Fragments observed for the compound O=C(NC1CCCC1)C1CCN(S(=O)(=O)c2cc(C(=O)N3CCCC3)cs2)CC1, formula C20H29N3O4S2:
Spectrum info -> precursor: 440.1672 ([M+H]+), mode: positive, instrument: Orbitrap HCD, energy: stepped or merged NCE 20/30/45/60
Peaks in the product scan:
mz = 82.0650,84.0807,86.0963,98.0599,110.9899,180.0479,181.0560,191.0484,244.0099,258.0255,259.1109,273.0366,327.0831,354.0936,355.0776,440.1665
height = 12,14,10,5,7,10,5,10,21,6,19,25,39,10,9,100
annotation = C5H8N+,C5H10N+,C5H12N+,C5H8NO+,C5H3OS+,C9H10NOS+,C9H11NOS+,C6H11N2O3S+,C9H10NO3S2+,C10H12NO3S2+,C11H19N2O3S+,-,C14H19N2O3S2+,C15H20N3O3S2+,C15H19N2O4S2+,C20H30N3O4S2+
